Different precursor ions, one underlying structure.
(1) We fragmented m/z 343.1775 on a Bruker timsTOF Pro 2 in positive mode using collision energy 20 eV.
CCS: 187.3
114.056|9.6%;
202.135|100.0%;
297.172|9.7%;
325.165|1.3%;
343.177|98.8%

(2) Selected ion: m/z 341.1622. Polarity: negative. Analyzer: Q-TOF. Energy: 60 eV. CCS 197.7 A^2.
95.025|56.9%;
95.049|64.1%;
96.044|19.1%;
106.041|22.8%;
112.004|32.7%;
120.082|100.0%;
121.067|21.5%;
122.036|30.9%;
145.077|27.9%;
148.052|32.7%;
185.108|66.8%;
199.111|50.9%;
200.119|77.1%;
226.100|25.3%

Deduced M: 342.1702 from 343.1775 as [M+H]+, 342.1695 from 341.1622 as [M-H]-.
{"formula": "C18H22N4O3", "fragments": "from the [M-H]- precursor, 226.100 C13H12N3O-; 148.052 C7H6N3O-; 122.036 C5H4N3O-; 112.004 C4H2NO3-; 95.025 C4H3N2O-", "smiles": "Cc1cc(C)cc(-n2nc(NC(=O)C3CCC(C(=O)O)N3)cc2C)c1", "name": "(2S,5R)-5-{[1-(3,5-dimethylphenyl)-5-methyl-1H-pyrazol-3-yl]carbamoyl}pyrrolidine-2-carboxylic acid"}
